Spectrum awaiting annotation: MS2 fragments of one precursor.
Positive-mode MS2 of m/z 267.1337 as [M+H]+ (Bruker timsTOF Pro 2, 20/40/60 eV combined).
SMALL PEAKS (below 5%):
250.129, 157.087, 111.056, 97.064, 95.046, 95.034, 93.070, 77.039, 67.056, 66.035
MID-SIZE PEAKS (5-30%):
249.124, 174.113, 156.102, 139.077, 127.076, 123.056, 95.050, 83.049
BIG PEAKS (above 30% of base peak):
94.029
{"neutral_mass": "266.1267", "precursor_ion": "C13H19N2O4+", "fragments": "249.124 C13H17N2O3+; 174.113 C8H16NO3+; 139.077 C8H11O2+; 127.076 C7H11O2+; 123.056 C6H7N2O+; 95.050 C6H7O+; 94.029 C5H4NO+; 83.049 C5H7O+", "neutral_losses": "H2O (water) to 249.124", "formula": "C13H18N2O4", "rdbe": "6", "groups": "carboxylic acid, amide", "smiles": "O=C(NCC(C(=O)O)C1CCOCC1)c1ccc[nH]1"}
